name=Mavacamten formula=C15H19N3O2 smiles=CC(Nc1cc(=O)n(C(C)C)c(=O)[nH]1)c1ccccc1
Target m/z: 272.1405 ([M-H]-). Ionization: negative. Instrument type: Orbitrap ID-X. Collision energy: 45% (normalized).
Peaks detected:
40.0188 11 C2H2N-
41.9980 100 CNO-
82.0656 26
83.0244 24 C3H3N2O-
126.0301 16 C4H4N3O2-
144.0810 11
145.0764 23
153.0660 18 C7H9N2O2-
167.0691 10 C7H9N3O2-
168.0770 73 C7H10N3O2-
172.0631 41
187.0865 38
230.0923 12 C12H12N3O2-
257.1161 12 C14H15N3O2-
272.1389 13 C15H18N3O2-
